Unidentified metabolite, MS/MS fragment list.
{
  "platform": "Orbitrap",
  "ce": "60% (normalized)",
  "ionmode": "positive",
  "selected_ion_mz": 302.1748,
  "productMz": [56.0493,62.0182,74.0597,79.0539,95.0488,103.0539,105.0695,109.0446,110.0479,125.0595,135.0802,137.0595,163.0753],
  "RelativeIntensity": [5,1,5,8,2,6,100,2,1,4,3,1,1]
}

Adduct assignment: [M+H]+
What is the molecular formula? C18H23NO3
Report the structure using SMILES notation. COc1cccc(OCC(O)CNC(C)c2ccccc2)c1
